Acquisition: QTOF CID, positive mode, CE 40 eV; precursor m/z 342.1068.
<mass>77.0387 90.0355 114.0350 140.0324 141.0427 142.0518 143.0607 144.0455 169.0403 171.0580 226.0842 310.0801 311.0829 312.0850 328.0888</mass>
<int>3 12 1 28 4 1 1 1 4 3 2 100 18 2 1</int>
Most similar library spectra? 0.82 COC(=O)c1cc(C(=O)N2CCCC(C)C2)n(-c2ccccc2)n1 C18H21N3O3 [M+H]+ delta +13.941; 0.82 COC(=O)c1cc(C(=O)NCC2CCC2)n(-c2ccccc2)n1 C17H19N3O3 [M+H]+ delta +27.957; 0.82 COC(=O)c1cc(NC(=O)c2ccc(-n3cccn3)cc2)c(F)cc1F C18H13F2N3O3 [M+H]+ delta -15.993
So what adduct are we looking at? [M+H]+
How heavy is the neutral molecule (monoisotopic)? 341.0987
Which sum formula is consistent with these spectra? C15H14F3N3O3
Which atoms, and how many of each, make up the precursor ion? C15H15F3N3O3+
What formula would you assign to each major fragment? 310.0801 C14H11F3N3O2+, 140.0324 C4H5F3NO+, 77.0387 C6H5+
Which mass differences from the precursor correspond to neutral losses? CH4O (methanol) to 310.0801
What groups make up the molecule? ester; amide; methoxy; benzene ring; pyrazole; trifluoromethyl
Structure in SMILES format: COC(=O)c1cc(C(=O)N(C)CC(F)(F)F)n(-c2ccccc2)n1
